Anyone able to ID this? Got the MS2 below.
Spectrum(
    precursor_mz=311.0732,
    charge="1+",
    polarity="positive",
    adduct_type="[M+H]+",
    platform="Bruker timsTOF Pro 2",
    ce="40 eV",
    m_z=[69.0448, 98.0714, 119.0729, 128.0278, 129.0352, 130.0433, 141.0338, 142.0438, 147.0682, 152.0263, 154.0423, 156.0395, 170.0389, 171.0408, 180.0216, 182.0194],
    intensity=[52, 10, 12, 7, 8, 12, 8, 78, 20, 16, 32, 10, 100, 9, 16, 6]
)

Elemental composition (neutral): C13H15ClN4OS. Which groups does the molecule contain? amide, thioether, benzene ring, aryl chloride. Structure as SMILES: Cc1ccc(NC(=O)CSc2nnc(C)n2C)c(Cl)c1.
